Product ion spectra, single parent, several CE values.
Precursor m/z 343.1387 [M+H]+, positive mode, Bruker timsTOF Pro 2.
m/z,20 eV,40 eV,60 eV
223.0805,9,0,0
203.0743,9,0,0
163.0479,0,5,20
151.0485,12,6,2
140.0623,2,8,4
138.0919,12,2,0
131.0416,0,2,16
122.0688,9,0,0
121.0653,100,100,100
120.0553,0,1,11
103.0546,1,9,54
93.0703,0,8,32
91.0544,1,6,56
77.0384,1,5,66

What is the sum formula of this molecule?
C15H17F3N4O2
Enter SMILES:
C1CCc2occc2C1NC(=O)NCc1cn(C)nc1C(F)(F)F
